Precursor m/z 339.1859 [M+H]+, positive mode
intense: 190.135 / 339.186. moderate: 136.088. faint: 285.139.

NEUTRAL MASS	338.1776
FORMULA	C16H26N4O2S
GROUPS	sulfonamide; pyrimidine
SMILES	Cc1ccnc(N2CCCC(N(C3CCC3)S(C)(=O)=O)CC2)n1
INSTRUMENT	Bruker timsTOF Pro 2
COLLISION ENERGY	20 eV
CCS	176.1
